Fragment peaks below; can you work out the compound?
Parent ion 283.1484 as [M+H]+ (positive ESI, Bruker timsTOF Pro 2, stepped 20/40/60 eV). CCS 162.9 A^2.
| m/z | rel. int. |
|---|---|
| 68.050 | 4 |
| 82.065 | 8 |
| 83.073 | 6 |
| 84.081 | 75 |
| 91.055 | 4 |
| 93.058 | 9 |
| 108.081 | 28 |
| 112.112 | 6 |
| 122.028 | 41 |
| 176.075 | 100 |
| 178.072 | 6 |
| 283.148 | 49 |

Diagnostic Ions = 84.081 = tetrahydropyridinium (piperidine type)
Formula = C14H22N2O2S
Groups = aniline nitrogen; sulfonamide; benzene ring; piperidine
Smiles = CCS(=O)(=O)N1CCC(Nc2ccc(C)cc2)CC1
